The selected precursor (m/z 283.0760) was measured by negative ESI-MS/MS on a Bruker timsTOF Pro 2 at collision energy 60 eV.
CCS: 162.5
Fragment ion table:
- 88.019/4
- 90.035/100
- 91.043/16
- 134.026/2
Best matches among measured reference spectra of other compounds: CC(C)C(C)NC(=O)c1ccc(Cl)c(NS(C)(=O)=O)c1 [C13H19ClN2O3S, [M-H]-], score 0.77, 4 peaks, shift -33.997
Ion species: [M-H]-
Uncharged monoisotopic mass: 284.0831
What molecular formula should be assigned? C12H16N2O4S
Looking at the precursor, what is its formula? C12H15N2O4S-
Main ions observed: 91.043 C6H5N-; 90.035 C6H4N-; 88.019 C6H2N-
SMILES: C1CCCCN1S(=O)(=O)Nc1cccc(C(=O)O)c1
